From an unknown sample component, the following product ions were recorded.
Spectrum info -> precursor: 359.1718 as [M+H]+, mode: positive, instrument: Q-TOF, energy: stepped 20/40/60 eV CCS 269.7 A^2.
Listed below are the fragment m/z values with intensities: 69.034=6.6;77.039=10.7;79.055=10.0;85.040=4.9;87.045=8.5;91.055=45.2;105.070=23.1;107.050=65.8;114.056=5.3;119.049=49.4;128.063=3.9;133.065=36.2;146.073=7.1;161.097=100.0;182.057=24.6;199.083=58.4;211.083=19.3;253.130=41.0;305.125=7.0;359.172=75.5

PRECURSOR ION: C18H23N4O4+
FRAGMENTS: 199.083 C7H11N4O3+, 182.057 C7H8N3O3+, 161.097 C11H13O+, 133.065 C9H9O+, 119.049 C8H7O+, 107.050 C7H7O+, 105.070 C8H9+, 91.055 C7H7+
FORMULA: C18H22N4O4
RDBE: 10
SMILES: C(NC(=O)c1cn(C2COCC2O)nn1)c1ccccc1OCC1CC1
NAME: N-{[2-(cyclopropylmethoxy)phenyl]methyl}-1-[(3R,4S)-4-hydroxyoxolan-3-yl]-1H-1,2,3-triazole-4-carboxamide
